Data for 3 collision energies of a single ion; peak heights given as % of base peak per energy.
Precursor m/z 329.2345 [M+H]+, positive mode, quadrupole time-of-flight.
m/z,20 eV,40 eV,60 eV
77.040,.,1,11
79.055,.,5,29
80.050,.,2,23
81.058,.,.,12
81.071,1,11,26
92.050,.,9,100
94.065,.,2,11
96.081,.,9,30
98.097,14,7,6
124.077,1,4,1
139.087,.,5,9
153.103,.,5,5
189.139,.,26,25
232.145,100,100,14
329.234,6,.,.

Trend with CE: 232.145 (C13H18N3O+) dominant early, 92.050 (C6H6N+) dominant late.
1. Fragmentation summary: 232.145 C13H18N3O+; 189.139 C12H17N2+; 98.097 C6H12N+; 96.081 C6H10N+; 94.065 C6H8N+; 92.050 C6H6N+; 81.071 C6H9+; 81.058 C5H7N+
2. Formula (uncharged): C19H28N4O
3. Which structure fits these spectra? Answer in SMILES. CC12CC(CN1C(=O)NCC1CCN(Cc3ccncc3)CC1)C2
4. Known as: 1-methyl-N-({1-[(pyridin-4-yl)methyl]piperidin-4-yl}methyl)-2-azabicyclo[2.1.1]hexane-2-carboxamide
